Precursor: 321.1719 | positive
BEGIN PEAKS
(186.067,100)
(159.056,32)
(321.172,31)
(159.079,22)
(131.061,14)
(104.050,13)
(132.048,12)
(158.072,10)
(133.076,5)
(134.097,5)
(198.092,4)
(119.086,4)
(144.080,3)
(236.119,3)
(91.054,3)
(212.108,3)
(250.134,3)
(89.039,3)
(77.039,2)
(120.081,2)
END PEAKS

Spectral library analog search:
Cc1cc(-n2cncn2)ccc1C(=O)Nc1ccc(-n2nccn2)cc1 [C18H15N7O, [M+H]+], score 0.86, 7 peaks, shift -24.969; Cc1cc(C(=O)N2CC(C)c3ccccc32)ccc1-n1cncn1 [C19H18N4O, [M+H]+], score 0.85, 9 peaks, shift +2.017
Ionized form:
[M+H]+
Formula:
C19H20N4O
Which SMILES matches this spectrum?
CCc1cccc(C)c1NC(=O)c1ccc(-n2cncn2)c(C)c1
Instrument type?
Bruker timsTOF Pro 2
CE:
40 eV
CCS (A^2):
182.9
